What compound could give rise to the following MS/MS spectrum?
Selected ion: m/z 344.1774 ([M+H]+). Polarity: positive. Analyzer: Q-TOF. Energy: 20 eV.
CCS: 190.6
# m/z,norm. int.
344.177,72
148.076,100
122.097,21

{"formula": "C19H22FN3O2", "smiles": "CN(C)c1ccc(C(=O)Nc2cc(F)cc(N3CCOCC3)c2)cc1"}
